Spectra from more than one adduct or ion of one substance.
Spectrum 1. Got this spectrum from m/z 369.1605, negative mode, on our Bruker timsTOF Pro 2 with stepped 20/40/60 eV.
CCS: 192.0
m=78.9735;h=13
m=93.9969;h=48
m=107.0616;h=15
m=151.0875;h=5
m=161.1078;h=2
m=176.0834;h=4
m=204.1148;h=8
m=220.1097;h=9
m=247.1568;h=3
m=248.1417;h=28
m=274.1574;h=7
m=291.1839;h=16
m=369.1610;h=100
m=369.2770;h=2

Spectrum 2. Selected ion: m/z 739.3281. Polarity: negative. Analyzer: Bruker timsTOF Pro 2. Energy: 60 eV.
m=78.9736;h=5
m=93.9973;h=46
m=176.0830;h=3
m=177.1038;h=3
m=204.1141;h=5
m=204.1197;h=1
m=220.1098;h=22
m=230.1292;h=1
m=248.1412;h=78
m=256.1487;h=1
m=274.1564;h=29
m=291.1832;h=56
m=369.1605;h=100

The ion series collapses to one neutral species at 370.1678 from 369.1605 as [M-H]-; 370.1677 from 739.3281 as [2M-H]-.
{"formula": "C16H26N4O4S", "fragments": "from the [2M-H]- precursor, 369.1605 C16H25N4O4S-; 291.1832 C15H23N4O2-; 274.1564 C15H20N3O2-; 248.1412 C13H18N3O2-; 93.9973 CH4NO2S-", "smiles": "CC1Cc2c(C(=O)N3CCN(S(C)(=O)=O)C(C)(C)C3)n[nH]c2C(C)O1"}
